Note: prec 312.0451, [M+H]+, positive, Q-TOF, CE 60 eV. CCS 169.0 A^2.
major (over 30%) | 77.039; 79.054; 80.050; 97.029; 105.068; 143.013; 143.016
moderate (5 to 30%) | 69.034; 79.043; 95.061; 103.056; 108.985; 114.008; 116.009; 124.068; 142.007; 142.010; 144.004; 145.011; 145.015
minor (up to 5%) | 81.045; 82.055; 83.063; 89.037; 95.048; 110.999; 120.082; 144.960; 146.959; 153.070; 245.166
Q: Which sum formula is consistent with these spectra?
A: C14H14ClNO3S
Q: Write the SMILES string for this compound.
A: Cc1ccc(C)c(S(=O)(=O)Nc2cc(Cl)ccc2O)c1
